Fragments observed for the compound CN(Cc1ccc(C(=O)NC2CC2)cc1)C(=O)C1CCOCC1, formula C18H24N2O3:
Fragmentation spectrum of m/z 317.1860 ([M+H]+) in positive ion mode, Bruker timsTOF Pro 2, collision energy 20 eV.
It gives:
- abundant (over 30%): 260.1287 [C15H18NO3+]
- less abundant (5 to 30%): 317.1861 [C18H25N2O3+] / 174.0919 [C11H12NO+] / 205.1344 [C12H17N2O+]
- low abundance (up to 5%): 146.0974 [C10H12N+] / 148.0764 [C9H10NO+]
